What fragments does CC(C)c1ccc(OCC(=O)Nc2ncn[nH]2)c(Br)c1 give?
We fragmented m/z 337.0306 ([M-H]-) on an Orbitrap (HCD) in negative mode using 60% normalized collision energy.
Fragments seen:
212.991 (32%)
123.030 (26%)
109.015 (3%)
93.020 (4%)
83.036 (2%)
78.918 (100%)
41.998 (11%)
